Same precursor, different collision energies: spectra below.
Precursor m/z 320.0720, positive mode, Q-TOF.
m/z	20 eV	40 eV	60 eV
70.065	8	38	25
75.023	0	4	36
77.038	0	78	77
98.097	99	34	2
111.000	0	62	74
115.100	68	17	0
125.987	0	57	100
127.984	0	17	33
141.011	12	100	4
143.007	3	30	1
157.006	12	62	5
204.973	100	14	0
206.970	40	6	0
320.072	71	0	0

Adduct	[M+H]+
Fragments	204.973 C7H6ClO3S+; 141.011 C7H6ClO+; 115.100 C6H13NO+; 111.000 C6H4Cl+; 98.097 C6H12N+; 77.038 C6H5+; 75.023 C6H3+; 70.065 C4H8N+
Formula	C13H18ClNO4S
Smiles	COc1cc(S(=O)(=O)N2CC(C)OC(C)C2)ccc1Cl
